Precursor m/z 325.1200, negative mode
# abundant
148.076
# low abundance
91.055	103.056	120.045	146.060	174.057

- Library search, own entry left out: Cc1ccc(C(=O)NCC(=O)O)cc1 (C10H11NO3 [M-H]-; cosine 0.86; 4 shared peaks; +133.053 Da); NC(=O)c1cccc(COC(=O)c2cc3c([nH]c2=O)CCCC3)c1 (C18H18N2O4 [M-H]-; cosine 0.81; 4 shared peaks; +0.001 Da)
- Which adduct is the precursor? [M-H]-
- Monoisotopic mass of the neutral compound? 326.1267
- Candidate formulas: C18H24ClFS (+0.5 ppm), C18H18N2O4 (+1.9 ppm), C15H22ClF3O2 (+3.8 ppm); 55 CHNOPSFCl formulas within 10 ppm
- Candidate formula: C18H18N2O4
- Annotated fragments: 148.076 C9H10NO-, 120.045 C7H6NO-
- What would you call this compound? 4-({2-[3-(methylcarbamoyl)phenyl]ethyl}carbamoyl)benzoic acid
- Assigned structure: CNC(=O)c1cccc(CCNC(=O)c2ccc(C(=O)O)cc2)c1
- Instrument: Bruker timsTOF Pro 2
- CE: 40 eV
- CCS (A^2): 174.3
